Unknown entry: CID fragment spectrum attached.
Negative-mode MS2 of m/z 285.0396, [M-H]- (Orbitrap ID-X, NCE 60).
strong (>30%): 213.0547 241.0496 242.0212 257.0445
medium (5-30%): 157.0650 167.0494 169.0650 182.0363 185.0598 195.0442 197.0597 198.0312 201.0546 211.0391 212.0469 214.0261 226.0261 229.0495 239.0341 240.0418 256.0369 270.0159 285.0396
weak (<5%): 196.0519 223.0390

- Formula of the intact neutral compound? C15H10O6
- Class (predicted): Benzenoids / Anthracenes
- What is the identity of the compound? 3-hydroxymorindone
- SMILES: Cc1c(O)cc2c(c1O)C(=O)c1ccc(O)c(O)c1C2=O
- Most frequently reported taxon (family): Rubiaceae
